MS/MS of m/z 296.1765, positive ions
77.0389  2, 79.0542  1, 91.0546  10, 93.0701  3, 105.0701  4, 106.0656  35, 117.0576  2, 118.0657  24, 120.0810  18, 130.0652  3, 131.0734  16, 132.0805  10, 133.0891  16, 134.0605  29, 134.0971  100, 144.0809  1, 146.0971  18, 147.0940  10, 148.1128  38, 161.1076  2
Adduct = [M+H]+
Formula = C18H21N3O
Fragments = 148.1128 C10H14N+, 134.0971 C9H12N+, 134.0605 C8H8NO+, 118.0657 C8H8N+, 106.0656 C7H8N+
Diagnostic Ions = 91.0546 = benzyl/tropylium
Smiles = CN1CCN(Cc2ccc(C(N)=O)cc2)Cc2ccccc21
Instrument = Bruker timsTOF Pro 2
Collision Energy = 40 eV
Ccs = 175.0
